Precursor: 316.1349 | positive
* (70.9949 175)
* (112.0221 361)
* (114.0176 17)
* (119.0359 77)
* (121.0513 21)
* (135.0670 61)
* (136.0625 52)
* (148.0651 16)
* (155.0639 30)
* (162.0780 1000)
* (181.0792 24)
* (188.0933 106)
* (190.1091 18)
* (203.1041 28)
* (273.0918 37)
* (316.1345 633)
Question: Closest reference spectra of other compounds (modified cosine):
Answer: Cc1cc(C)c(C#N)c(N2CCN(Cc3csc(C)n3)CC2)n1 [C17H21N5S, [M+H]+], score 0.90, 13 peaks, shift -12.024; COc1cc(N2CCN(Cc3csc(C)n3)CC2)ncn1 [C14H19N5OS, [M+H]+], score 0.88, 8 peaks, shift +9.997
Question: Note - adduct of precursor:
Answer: [M+H]+
Question: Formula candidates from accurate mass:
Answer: C9H20F2N5O3P (+1.4 ppm), C14H17N7S (+3.2 ppm), C10H22FN3O5S (+3.8 ppm), C12H19FN5O2P (+5.0 ppm), C12H27Cl2N3S (-8.4 ppm); 42 CHNOPSFCl formulas within 10 ppm
Question: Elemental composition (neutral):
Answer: C14H17N7S
Question: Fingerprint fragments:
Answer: 136.0625 = protonated adenine
Question: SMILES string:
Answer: Cc1nc(CN2CCN(c3ncnc4nc[nH]c34)CC2)cs1
Question: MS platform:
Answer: Bruker timsTOF Pro 2
Question: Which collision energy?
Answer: 20/40/60 eV combined
Question: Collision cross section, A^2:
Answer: 176.7
